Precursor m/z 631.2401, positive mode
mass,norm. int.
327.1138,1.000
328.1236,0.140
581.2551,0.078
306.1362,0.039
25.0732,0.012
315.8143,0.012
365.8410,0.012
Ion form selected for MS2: [2M+Na]+
What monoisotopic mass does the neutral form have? 304.1245
Assigned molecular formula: C16H20N2O2S
Index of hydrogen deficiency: 8
MS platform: Bruker timsTOF Pro 2
Collision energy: stepped 20/40/60 eV
CCS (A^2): 228.3
